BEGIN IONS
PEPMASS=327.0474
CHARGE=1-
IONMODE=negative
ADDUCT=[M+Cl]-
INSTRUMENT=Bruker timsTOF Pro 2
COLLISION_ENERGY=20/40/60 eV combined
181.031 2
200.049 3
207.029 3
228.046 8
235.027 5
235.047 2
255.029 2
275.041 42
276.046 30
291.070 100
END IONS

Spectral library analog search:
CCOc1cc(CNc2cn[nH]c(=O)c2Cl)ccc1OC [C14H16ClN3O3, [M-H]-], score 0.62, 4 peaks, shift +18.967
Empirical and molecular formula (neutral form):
C13H10F2N4O2
Label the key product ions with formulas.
291.070 C13H9F2N4O2-; 276.046 C12H6F2N4O2-; 235.027 C12H3N4O2-
Which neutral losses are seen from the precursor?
ClH (hydrogen chloride) to 291.070
Which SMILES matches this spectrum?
Cn1c(=O)oc2cc(Nc3cc(C(F)F)ncn3)ccc21
